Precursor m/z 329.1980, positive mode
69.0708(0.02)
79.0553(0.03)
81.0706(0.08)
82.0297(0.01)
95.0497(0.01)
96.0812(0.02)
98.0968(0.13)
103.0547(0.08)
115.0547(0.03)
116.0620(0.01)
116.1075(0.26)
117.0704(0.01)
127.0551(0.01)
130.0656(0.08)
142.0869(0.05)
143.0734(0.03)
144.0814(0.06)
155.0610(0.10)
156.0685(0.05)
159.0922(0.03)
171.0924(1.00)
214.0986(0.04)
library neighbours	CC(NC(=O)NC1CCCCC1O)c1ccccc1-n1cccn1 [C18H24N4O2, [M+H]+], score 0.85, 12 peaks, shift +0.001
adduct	[M+H]+
candidate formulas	C18H24N4O2 (+2.4 ppm), C10H29ClN8S (-5.2 ppm), C11H21FN10O (+7.1 ppm), C15H25F5N2 (-9.3 ppm), C11H29N4O5P (+9.6 ppm); 30 CHNOPSFCl formulas within 10 ppm
formula	C18H24N4O2
fragments	171.0924 C11H11N2+, 116.1075 C6H14NO+, 98.0968 C6H12N+
smiles	CC1CN(C(=O)NCc2cccc(-c3cnn(C)c3)c2)CC1CO
name	(3S,4S)-3-(hydroxymethyl)-4-methyl-N-{[3-(1-methyl-1H-pyrazol-4-yl)phenyl]methyl}pyrrolidine-1-carboxamide
instrument	Bruker timsTOF Pro 2
collision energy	40 eV
ccs	186.8
